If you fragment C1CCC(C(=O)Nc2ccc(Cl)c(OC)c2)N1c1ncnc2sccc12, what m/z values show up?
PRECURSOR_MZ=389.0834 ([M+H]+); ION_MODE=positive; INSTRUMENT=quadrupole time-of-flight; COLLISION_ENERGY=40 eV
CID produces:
m/z	150.025	175.033	176.028	177.036	204.060	222.070	232.055	389.084
RA	14	7	11	46	100	5	3	63
label	-	C9H7N2S+	C8H6N3S+	-	C10H10N3S+	-	C11H10N3OS+	C18H18ClN4O2S+
